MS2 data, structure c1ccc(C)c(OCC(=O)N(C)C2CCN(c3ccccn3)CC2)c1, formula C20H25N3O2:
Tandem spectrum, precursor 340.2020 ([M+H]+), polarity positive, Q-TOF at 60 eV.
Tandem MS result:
78.034 / 39.7%; 80.049 / 4.3%; 95.060 / 2.5%;
107.061 / 100.0%; 116.050 / 3.3%; 119.061 / 5.2%;
121.076 / 5.5%; 132.068 / 3.9%; 133.077 / 24.1%;
145.077 / 4.2%; 146.083 / 3.3%; 159.092 / 2.6%;
161.108 / 4.2%
